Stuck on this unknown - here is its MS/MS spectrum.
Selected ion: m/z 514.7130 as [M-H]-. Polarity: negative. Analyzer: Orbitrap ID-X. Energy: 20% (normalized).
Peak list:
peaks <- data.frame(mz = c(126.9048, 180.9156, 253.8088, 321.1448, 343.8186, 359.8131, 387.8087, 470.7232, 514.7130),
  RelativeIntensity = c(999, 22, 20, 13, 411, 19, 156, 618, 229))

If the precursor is [M-H]-, then M = 514.7130 + 1.0073 = 515.7203 Da.
Allowing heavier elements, C7H3I3O3 fits at -2.6 ppm (RDBE 5).
Working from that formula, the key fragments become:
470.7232 C6H2I3O-, loss of carbon dioxide (CO2)
387.8087 C7H2I2O3-, loss of an iodine radical (I)
343.8186 C6H2I2O-, loss of CIO2
126.9048 I-, loss of C7H2I2O3; iodide
Substructure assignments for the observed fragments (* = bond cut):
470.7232 *c1c(I)cc(I)c(O)c1I
On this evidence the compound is 3-Hydroxy-2,4,6-triiodobenzoic acid (C7H3I3O3), SMILES O=C(O)c1c(I)cc(I)c(O)c1I.
A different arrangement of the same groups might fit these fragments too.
